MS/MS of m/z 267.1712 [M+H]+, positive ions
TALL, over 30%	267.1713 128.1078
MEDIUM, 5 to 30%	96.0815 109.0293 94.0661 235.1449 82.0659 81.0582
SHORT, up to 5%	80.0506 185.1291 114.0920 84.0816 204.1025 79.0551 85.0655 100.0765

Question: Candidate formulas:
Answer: C14H22N2O3 (+3.3 ppm), C13H27ClO3 (-3.6 ppm), C9H23ClN6O (+6.5 ppm); 13 CHNOPSFCl formulas within 10 ppm
Question: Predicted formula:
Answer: C14H22N2O3
Question: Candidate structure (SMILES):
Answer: COC1CC(CN(C)C(=O)c2ccc(C)o2)N(C)C1
Question: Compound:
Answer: N-{[(2S,4S)-4-methoxy-1-methylpyrrolidin-2-yl]methyl}-N,5-dimethylfuran-2-carboxamide
Question: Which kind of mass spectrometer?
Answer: Bruker timsTOF Pro 2
Question: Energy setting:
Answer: stepped 20/40/60 eV
Question: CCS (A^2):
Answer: 159.0
